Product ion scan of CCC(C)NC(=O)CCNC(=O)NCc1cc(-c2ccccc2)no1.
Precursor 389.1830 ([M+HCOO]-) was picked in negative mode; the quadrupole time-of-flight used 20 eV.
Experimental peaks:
S [>30%] | 216.078,343.178
M [5-30%] | 143.120
W [<5%] | 126.093,169.099,199.051,240.136
